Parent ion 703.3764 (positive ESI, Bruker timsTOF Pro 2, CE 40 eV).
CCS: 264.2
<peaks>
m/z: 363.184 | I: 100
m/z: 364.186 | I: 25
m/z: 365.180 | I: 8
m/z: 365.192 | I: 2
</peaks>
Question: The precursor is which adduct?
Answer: [2M+Na]+
Question: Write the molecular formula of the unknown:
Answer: C16H28N4O2S
Question: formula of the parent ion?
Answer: C32H56N8NaO4S2+
